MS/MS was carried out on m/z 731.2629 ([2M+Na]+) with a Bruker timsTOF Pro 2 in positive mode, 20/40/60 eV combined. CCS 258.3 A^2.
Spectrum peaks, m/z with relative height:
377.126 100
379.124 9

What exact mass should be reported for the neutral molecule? 354.1362. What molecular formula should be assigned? C15H22N4O4S.
